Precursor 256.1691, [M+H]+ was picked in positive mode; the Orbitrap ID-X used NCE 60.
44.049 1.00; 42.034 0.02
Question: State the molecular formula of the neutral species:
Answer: C17H21NO
Question: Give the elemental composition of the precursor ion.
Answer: C17H22NO+
Question: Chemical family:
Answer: Benzenoids / Phenol ethers
Question: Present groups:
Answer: secondary amine, benzene ring
Question: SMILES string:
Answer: CNCCC(Oc1ccccc1C)c1ccccc1
Question: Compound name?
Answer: Atomoxetine
